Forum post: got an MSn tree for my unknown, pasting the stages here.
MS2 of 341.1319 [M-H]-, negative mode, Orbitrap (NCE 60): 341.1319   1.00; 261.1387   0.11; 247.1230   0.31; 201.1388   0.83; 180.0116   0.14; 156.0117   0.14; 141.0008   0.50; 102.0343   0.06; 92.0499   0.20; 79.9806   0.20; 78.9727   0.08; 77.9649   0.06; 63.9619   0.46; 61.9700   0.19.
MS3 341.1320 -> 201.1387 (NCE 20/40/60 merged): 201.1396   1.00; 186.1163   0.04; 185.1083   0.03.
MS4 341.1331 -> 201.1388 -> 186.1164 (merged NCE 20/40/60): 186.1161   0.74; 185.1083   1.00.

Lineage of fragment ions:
C19H21N2O2S- -(C6H4O2S)-> C13H17N2- -(CH3)-> C12H14N2-
Question: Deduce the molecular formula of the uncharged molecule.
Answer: C19H22N2O2S
Question: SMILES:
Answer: CC(C)c1cccc(C(C)C)c1NC1=NS(=O)(=O)c2ccccc21
